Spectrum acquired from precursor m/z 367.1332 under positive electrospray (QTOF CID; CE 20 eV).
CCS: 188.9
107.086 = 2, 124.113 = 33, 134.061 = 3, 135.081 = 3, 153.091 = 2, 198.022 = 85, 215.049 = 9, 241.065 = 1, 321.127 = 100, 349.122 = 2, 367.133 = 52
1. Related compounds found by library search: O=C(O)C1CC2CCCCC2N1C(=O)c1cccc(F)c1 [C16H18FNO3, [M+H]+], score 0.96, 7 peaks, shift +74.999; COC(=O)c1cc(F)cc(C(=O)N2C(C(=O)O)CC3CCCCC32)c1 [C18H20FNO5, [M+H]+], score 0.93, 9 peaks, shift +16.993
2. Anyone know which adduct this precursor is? [M+H]+
3. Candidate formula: C17H22N2O5S
4. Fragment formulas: 321.127 C16H21N2O3S+; 198.022 C8H8NO3S+; 135.081 C9H11O+; 124.113 C8H14N+
5. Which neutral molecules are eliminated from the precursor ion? CH2O2 (formic acid (or H2O + CO)) to 321.127
6. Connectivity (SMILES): CNS(=O)(=O)c1ccc(C(=O)N2C(C(=O)O)CC3CCCCC32)cc1
